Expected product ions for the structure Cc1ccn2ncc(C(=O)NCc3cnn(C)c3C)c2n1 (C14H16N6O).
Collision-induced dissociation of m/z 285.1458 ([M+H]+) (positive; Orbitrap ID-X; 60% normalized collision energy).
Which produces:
dominant (> 30 %): [109.0757 [C6H9N2+]]
intermediate (5–30 %): [56.0493 / 178.0610 / 160.0503 [C8H6N3O+]]
minor (≤ 5 %): [97.0757 [C5H9N2+] / 68.0492]
